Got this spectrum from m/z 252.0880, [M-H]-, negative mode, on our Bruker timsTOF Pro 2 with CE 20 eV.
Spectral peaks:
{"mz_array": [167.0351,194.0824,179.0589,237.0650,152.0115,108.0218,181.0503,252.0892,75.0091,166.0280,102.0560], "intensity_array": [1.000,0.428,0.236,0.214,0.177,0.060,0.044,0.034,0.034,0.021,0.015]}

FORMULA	C12H15NO5
NAME	(ethylcarbamoyl)methyl 2-hydroxy-5-methoxybenzoate
SMILES	c1cc(OC)cc(C(=O)OCC(=O)NCC)c1O
